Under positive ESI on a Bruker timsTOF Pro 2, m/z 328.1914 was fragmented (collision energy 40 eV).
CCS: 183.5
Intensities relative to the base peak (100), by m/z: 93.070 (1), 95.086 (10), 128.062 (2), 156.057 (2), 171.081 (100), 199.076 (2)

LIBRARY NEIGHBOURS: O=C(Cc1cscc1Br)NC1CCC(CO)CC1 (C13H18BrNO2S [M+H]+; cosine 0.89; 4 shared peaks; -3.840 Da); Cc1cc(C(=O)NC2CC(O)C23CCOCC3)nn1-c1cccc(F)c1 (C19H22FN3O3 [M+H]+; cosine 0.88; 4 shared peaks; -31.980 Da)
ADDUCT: [M+H]+
NEUTRAL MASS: 327.1834
CANDIDATE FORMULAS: C14H31Cl2N3O (-0.9 ppm), C20H25NO3 (+2.1 ppm), C13H30FN3OS2 (+8.2 ppm); 27 CHNOPSFCl formulas within 10 ppm
FORMULA: C20H25NO3
PRECURSOR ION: C20H26NO3+
FRAGMENTS: 171.081 C12H11O+; 95.086 C7H11+
SMILES: COc1ccc2cccc(CC(=O)NC3CCC(CO)CC3)c2c1
